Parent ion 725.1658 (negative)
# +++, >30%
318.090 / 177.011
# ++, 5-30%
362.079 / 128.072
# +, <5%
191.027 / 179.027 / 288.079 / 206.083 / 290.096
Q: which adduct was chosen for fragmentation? [2M-H]-
Neutral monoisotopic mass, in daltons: 363.0874
Which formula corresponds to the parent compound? C18H18ClNO5
Peak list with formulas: 362.079 C18H17ClNO5-, 318.090 C17H17ClNO3-, 177.011 C10H6ClO-
Structure, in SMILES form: O=C(O)CN(C(=O)c1ccc(-c2ccccc2Cl)o1)C1CCOCC1
Compound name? 2-{1-[5-(2-chlorophenyl)furan-2-yl]-N-(oxan-4-yl)formamido}acetic acid
Instrument: Bruker timsTOF Pro 2
Collision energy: 60 eV
Collision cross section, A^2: 253.4
